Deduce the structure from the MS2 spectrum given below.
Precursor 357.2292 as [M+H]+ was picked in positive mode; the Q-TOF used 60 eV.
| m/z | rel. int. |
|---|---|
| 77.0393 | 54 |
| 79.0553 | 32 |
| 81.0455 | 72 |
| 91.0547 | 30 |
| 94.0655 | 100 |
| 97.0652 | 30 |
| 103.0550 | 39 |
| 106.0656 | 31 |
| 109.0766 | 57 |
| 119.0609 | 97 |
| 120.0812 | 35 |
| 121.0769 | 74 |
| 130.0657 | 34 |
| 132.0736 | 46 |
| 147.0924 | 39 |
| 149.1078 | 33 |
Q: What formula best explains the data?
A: C20H28N4O2
Q: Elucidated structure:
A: CCn1nccc1C1OCCCC1CNCCc1cccc(C(N)=O)c1
Q: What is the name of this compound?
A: 3-[2-({[(2R,3S)-2-(1-ethyl-1H-pyrazol-5-yl)oxan-3-yl]methyl}amino)ethyl]benzamide
